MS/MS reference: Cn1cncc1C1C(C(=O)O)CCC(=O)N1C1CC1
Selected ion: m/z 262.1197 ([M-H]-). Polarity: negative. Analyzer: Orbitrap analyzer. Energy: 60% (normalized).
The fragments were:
Moderate, 5–30 %: 41.9980 [CNO-]; 117.0453 [C7H5N2-]; 135.0921 [C8H11N2-] | Intense, > 30 %: 67.0296 [C3H3N2-]; 80.0374 [C4H4N2-]; 81.0453 [C4H5N2-]
